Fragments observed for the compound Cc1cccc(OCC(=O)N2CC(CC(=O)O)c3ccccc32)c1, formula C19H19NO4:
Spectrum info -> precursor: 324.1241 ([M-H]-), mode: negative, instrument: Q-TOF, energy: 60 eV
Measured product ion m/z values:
92.026:7[C6H4O-]  106.042:7[C7H6O-]  107.050:100[C7H7O-]  116.050:8[C8H6N-]  130.066:12[C9H8N-]
CCS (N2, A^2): 180.8
